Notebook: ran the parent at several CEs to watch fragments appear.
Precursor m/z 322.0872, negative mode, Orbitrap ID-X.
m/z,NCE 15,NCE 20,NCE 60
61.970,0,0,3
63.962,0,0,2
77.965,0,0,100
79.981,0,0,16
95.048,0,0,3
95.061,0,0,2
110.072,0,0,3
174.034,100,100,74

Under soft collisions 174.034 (C5H8N3O2S-) leads; under hard collisions 77.965 (NO2S-) leads.
1. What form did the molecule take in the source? [M-H]-
2. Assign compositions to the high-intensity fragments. 174.034 C5H8N3O2S-; 79.981 H2NO2S-; 77.965 NO2S-
3. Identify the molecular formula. C14H17N3O4S
4. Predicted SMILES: Cc1cnn(C)c1S(=O)(=O)NCC(C(=O)O)c1ccccc1
